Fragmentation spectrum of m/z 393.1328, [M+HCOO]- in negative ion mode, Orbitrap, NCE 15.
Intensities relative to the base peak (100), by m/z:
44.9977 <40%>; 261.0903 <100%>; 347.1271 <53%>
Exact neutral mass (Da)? 348.1353. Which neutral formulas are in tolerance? C12H26FO8P (-1.0 ppm), C12H26F2N2O3S2 (-2.0 ppm), C17H21ClN4O2 (-2.0 ppm), C10H17F5N6O2 (+3.7 ppm); 45 CHNOPSFCl formulas within 5 ppm. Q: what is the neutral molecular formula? C17H21ClN4O2. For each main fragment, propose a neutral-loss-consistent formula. 347.1271 C17H20ClN4O2-. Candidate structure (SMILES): Cc1ccc(NCCNC(=O)C(C)(C)Oc2ccc(Cl)cc2)nn1.
